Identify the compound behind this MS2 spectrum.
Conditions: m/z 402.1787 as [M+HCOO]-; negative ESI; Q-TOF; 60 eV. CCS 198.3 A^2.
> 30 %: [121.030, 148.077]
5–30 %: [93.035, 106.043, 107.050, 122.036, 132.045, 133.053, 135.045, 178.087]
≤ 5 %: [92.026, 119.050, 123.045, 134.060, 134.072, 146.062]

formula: C18H23N5O3
groups: phenol, urea, benzene ring, morpholine
smiles: Cc1nc2n(n1)CC(NC(=O)N1CCOC(c3cccc(O)c3)C1)CC2
name: 2-(3-hydroxyphenyl)-N-{2-methyl-5H,6H,7H,8H-[1,2,4]triazolo[1,5-a]pyridin-6-yl}morpholine-4-carboxamide
